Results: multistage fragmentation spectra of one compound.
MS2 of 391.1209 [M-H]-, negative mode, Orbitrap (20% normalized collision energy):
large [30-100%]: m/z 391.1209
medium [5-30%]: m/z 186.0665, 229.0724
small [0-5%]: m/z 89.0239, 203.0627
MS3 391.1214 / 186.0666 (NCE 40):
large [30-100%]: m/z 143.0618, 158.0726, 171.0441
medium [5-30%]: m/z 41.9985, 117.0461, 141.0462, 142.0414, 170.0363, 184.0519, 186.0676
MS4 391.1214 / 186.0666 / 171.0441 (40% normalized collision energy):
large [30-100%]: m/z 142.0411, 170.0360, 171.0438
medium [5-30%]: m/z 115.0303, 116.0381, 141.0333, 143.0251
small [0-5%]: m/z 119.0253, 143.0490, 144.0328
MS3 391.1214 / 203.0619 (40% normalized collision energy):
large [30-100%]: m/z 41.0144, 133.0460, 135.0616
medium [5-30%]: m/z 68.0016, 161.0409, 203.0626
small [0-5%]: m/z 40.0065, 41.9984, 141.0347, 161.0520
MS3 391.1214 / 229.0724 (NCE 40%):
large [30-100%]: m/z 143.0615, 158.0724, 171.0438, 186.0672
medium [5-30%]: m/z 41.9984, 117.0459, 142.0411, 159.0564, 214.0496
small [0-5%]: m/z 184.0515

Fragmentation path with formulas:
C21H16FN4O3-, minus C11H8FNO2 gives C10H8N3O-, minus CH3 gives C9H5N3O-
C21H16FN4O3-, minus C7H9FN2O3 gives C14H7N2-
C21H16FN4O3-, minus C10H7FO gives C11H9N4O2-
1. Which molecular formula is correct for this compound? C21H17FN4O3
2. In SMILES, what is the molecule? CC1(c2cccc(-c3noc(C4CC4c4ccc(F)cc4)n3)c2)NC(=O)NC1=O
